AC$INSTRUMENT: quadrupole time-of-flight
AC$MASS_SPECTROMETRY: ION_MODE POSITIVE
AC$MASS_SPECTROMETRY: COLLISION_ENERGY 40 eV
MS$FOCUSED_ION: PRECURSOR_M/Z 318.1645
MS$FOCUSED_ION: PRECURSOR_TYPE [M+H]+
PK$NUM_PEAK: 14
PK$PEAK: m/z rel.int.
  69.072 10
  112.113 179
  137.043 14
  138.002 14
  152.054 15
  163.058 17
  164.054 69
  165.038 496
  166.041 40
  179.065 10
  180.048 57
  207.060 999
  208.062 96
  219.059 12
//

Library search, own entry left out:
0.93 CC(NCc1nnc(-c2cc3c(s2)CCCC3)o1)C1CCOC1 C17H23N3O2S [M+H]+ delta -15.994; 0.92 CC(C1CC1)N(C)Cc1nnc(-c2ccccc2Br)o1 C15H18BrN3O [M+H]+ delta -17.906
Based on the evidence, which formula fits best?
C17H23N3OS
Main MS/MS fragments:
207.060 C10H11N2OS+, 112.113 C7H14N+
Resolved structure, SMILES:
C(c1nnc(-c2cc3c(s2)CCCC3)o1)N(C)C(C)C1CC1
